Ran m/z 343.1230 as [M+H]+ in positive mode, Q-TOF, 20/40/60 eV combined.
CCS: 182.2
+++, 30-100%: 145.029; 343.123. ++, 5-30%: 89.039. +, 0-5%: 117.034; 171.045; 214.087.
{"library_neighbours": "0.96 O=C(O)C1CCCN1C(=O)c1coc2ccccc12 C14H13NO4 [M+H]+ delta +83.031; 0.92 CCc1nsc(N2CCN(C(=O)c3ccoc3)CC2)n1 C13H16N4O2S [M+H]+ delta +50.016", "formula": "C17H18N4O2S", "precursor_ion": "C17H19N4O2S+", "smiles": "CCc1nsc(N2CCN(C(=O)c3coc4ccccc34)CC2)n1"}
